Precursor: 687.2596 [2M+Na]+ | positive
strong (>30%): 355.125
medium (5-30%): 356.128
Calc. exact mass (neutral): 332.1348
Suggest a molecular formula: C15H19F3N2O3
Which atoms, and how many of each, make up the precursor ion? C30H38F6N4NaO6+
MS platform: Bruker timsTOF Pro 2
Which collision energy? 40 eV
Collision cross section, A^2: 254.9
